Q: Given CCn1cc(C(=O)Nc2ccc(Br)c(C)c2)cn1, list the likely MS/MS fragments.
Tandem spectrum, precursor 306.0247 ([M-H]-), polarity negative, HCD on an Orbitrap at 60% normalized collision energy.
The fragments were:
65.0139 3 C3HN2-
67.0295 53 C3H3N2-
78.9182 100 Br-
95.0608 51 C5H7N2-
183.9757 7
